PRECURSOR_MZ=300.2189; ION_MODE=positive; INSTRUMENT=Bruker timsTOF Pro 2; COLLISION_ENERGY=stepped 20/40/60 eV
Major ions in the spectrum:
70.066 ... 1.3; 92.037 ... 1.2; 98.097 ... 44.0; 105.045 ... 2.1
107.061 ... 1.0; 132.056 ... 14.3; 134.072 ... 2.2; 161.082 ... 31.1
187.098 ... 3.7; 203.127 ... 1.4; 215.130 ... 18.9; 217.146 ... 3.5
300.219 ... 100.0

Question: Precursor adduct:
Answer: [M+H]+
Question: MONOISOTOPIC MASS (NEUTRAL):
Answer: 299.2110
Question: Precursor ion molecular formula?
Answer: C17H26N5+
Question: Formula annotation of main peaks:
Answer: 215.130 C12H15N4+, 161.082 C8H9N4+, 98.097 C6H12N+
Question: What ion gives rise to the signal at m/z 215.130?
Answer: C12H15N4+
Question: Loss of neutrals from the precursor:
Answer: C5H11N (piperidine) to 215.130
Question: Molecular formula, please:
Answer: C17H25N5
Question: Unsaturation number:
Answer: 8
Question: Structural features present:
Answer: tertiary amine; aniline nitrogen; piperidine; pyrrolidine; pyrimidine
Question: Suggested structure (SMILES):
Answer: Cc1nc(N2CCC(CN3CCCCC3)C2)c2cc[nH]c2n1
